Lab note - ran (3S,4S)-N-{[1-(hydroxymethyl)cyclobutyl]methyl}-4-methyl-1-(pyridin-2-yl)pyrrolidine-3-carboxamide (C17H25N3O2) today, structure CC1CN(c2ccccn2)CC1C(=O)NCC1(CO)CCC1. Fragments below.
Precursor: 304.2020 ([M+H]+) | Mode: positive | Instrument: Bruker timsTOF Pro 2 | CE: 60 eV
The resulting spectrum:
>30%: [78.0352 [C5H4N+]	107.0613 [C6H7N2+]	144.0804 [C10H10N+]	145.0777 [C9H9N2+]	146.0846 [C9H10N2+]	156.0694 [C10H8N2+]	161.1083 [C10H13N2+]	171.0923 [C11H11N2+]]
5-30%: [95.0614 [C5H7N2+]	118.0657 [C8H8N+]	121.0404	130.0659 [C9H8N+]	159.0924 [C10H11N2+]	189.1033 [C11H13N2O+]]
